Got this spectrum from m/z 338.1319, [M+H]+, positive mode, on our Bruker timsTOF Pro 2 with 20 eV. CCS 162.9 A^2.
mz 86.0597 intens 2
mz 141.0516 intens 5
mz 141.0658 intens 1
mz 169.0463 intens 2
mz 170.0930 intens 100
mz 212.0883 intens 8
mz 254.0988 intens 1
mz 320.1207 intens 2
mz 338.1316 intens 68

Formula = C16H17F2N3O3
Fragments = 212.0883 C11H12F2NO+, 141.0516 C8H7F2+
Smiles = Cc1nnc(C2CN(C(=O)CCc3cccc(F)c3F)CCO2)o1
